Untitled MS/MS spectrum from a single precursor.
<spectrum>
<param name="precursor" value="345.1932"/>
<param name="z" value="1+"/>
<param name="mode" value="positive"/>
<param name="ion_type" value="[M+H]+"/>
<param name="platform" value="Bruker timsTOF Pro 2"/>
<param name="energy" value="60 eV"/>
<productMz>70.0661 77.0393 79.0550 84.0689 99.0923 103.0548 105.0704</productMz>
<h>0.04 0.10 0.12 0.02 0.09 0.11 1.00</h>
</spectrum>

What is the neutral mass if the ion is [M+H]+? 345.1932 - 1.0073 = 344.1859 Da.
formula_candidates=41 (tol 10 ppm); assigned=C18H24N4O3; error=+3.1 ppm; rdbe=9
How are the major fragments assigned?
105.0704 C8H9+, loss of C10H16N4O3
103.0548 C8H7+, loss of C10H18N4O3
99.0923 C5H11N2+, loss of C13H14N2O3
79.0550 C6H7+, loss of C12H18N4O3
77.0393 C6H5+, loss of C12H20N4O3; phenyl
70.0661 C4H8N+, loss of C14H17N3O3
Fragment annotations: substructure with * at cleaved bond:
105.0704 *C(C)c1ccccc1
103.0548 *C(C)c1ccccc1
99.0923 *CN1CCN(*)CC1
79.0550 *c1ccccc1
The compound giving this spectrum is (2S)-1-(4-{[3-(methoxymethyl)-1,2,4-oxadiazol-5-yl]methyl}piperazin-1-yl)-2-phenylpropan-1-one, C18H24N4O3, SMILES C1CN(Cc2nc(COC)no2)CCN1C(=O)C(C)c1ccccc1.
